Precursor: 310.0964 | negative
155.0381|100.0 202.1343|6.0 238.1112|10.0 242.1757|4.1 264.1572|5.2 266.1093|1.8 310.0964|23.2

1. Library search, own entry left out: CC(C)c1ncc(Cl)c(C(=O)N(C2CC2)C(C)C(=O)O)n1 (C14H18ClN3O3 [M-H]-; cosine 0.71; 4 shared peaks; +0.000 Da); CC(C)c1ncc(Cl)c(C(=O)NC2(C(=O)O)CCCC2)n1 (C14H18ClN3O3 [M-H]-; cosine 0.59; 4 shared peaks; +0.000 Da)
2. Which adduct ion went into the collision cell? [M-H]-
3. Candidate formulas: C14H18ClN3O3 (0.0 ppm), C7H17F4N5O2S (-0.7 ppm), C11H19ClFN3O4 (-3.7 ppm), C13H23Cl2NO3 (-5.9 ppm); 37 CHNOPSFCl formulas within 10 ppm
4. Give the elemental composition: C14H18ClN3O3
5. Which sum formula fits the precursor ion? C14H17ClN3O3-
6. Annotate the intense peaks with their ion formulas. 238.1112 C12H17ClN3-, 202.1343 C12H16N3-, 155.0381 C7H8ClN2-
7. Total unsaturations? 7
8. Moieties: carboxylic acid; amide; piperidine; pyrimidine; aryl chloride
9. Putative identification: (2R)-1-[5-chloro-2-(propan-2-yl)pyrimidine-4-carbonyl]piperidine-2-carboxylic acid
10. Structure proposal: CC(C)c1ncc(Cl)c(C(=O)N2CCCCC2C(=O)O)n1
11. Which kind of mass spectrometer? Bruker timsTOF Pro 2
12. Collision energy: 20 eV
13. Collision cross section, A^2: 173.5
